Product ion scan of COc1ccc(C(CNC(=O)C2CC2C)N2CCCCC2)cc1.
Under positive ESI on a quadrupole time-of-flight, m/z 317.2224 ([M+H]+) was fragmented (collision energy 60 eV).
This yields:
strong (>30%): 150.0919 [C9H12NO+] 135.0680 [C8H9NO+] 121.0651 [C8H9O+] 119.0727 [C8H9N+] 118.0654 [C8H8N+] 91.0544 [C7H7+] 83.0491 [C5H7O+]
medium (5-30%): 134.0600 [C8H8NO+] 133.0654 [C9H9O+] 123.0804 [C8H11O+] 117.0583 [C8H7N+] 108.0570 [C7H8O+] 105.0700 [C8H9+] 103.0543 [C8H7+] 93.0700 [C7H9+] 86.0969 [C5H12N+] 77.0388 [C6H5+]
weak (<5%): 107.0728 [C7H9N+] 90.0460 [C7H6+] 79.0537 [C6H7+]
CCS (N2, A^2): 180.5
